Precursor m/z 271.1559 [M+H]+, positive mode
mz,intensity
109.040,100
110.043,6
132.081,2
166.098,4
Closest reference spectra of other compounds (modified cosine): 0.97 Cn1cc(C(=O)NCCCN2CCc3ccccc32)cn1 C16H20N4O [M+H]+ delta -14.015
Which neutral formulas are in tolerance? C7H20ClFN8 (+1.0 ppm), C15H18N4O (+2.1 ppm), C11H23FO6 (+2.8 ppm), C13H23N2O2P (-4.0 ppm), C12H24F2O2S (+7.8 ppm); 15 CHNOPSFCl formulas within 10 ppm
Neutral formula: C15H18N4O
Please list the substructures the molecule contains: amide, tertiary amine, benzene ring, pyrazole
Predicted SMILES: CN1CCN(C(=O)c2cnn(C)c2)c2ccccc2C1
Instrument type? Bruker timsTOF Pro 2
Energy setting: 40 eV
Collision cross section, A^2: 161.0
